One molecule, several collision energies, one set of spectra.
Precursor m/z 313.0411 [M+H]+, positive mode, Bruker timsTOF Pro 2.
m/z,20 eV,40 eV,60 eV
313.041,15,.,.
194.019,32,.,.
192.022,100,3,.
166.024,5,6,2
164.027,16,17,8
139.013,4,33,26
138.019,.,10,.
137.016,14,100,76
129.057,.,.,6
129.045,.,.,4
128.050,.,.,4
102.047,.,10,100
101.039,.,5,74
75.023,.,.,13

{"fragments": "192.022 C10H7ClNO+, 164.027 C9H7ClN+, 75.023 C6H3+", "formula": "C13H13ClN2O3S", "smiles": "C1CCN(Cc2coc(-c3cccc(Cl)c3)n2)S1(=O)=O"}
